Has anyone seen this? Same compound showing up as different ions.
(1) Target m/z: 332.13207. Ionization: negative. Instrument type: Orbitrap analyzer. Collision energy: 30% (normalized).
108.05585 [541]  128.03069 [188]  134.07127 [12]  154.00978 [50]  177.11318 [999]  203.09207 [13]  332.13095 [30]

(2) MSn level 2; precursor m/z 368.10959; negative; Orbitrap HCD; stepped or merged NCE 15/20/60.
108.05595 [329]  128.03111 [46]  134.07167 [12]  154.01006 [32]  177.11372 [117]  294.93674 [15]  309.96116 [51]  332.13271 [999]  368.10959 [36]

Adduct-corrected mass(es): 333.1393 from 332.13207 as [M-H]-; 333.1402 from 368.10959 as [M+Cl]-.
{"formula": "C16H17F2N5O", "fragments": "from the [M+Cl]- precursor, 332.13271 C16H16F2N5O-, 177.11372 C9H13N4-, 128.03111 C6H4F2N-, 108.05595 C5H6N3-", "smiles": "c1c(F)cc(F)cc1NC(=O)N1CCN(c2ccc(C)nn2)CC1"}
